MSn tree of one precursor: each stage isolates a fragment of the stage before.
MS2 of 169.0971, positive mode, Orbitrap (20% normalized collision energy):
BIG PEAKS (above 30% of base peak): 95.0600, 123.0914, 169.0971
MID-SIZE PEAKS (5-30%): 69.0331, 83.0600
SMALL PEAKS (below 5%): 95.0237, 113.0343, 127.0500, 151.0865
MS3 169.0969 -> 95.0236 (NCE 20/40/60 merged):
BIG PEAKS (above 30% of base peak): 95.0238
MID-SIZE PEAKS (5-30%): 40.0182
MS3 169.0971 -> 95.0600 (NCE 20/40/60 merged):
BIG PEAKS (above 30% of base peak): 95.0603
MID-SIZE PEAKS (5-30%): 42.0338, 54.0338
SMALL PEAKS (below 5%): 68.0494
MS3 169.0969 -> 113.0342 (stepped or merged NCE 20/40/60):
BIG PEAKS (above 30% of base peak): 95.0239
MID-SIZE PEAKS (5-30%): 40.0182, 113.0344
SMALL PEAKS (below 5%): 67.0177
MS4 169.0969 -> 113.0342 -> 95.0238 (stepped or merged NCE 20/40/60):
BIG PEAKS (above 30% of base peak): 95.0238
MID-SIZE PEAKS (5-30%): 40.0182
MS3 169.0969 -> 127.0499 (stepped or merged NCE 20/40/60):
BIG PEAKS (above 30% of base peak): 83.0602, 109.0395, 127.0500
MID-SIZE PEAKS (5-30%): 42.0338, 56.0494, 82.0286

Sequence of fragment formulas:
C8H13N2O2+ -(C3H6O2)-> C5H7N2+
C8H13N2O2+ -(C4H8)-> C4H5N2O2+ -(H2O)-> C4H3N2O+
C8H13N2O2+ -(C3H6)-> C5H7N2O2+
{"adduct": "[M+H]+", "formula": "C8H12N2O2", "name": "2-methyl-3-(1-methyl-1H-pyrazol-4-yl)propanoic acid", "smiles": "CC(Cc1cnn(C)c1)C(=O)O"}
